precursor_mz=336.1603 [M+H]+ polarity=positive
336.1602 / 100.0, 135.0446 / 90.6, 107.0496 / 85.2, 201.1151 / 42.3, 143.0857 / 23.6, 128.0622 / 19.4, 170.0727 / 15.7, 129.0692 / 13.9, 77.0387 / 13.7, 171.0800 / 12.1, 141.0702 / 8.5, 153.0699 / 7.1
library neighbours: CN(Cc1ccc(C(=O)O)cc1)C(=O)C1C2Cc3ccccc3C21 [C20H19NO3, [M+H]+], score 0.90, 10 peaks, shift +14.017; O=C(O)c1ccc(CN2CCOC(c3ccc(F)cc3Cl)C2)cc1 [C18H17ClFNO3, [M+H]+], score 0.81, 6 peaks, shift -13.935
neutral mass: 335.1521
formula: C21H21NO3
fragments: 201.1151 C13H15NO+; 170.0727 C12H10O+; 143.0857 C11H11+; 135.0446 C8H7O2+; 129.0692 C10H9+; 128.0622 C10H8+; 107.0496 C7H7O+; 77.0387 C6H5+
groups: carboxylic acid, amide, benzene ring
smiles: CN(Cc1ccc(C(=O)O)cc1)C(=O)C1CC12CCc1ccccc12
instrument: Bruker timsTOF Pro 2
collision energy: stepped 20/40/60 eV
ccs: 182.5
